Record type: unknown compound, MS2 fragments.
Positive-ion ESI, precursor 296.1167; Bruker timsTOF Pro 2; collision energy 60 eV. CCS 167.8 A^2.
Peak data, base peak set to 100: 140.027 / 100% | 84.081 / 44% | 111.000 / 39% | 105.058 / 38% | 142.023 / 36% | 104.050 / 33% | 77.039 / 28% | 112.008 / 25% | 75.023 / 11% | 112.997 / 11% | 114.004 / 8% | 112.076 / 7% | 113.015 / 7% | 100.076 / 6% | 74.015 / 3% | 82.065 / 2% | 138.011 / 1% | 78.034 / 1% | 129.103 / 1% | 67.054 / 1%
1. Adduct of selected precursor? [M+H]+
2. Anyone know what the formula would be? C14H18ClN3O2
3. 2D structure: NC(=O)C1CCCN(C(=O)CNc2ccc(Cl)cc2)C1
4. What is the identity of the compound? 1-{2-[(4-chlorophenyl)amino]acetyl}piperidine-3-carboxamide
